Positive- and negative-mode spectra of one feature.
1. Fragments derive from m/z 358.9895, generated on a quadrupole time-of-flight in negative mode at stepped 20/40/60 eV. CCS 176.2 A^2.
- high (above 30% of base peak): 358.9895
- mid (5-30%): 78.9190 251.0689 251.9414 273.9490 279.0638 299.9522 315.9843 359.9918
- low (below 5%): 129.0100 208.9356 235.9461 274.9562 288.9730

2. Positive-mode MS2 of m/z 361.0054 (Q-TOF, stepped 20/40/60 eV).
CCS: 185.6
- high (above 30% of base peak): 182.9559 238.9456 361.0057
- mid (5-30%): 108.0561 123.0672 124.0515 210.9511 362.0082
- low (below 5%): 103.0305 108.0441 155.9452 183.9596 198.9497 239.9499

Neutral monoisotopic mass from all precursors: 359.9968 from 358.9895 as [M-H]-; 359.9981 from 361.0054 as [M+H]+.
Question: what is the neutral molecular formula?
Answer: C13H9BrN6O2
Question: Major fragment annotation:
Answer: from the [M+H]+ precursor, 210.9511 C7H4BrN2O+, 182.9559 C6H4BrN2+, 123.0672 C5H7N4+, 103.0305 C6H3N2+
Question: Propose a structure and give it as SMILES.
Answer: c1nn(C)cc1-c1noc(-c2cc(Br)cc3[nH]c(=O)[nH]c23)n1
Question: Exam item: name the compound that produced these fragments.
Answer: 6-bromo-4-[3-(1-methyl-1H-pyrazol-4-yl)-1,2,4-oxadiazol-5-yl]-2,3-dihydro-1H-1,3-benzodiazol-2-one
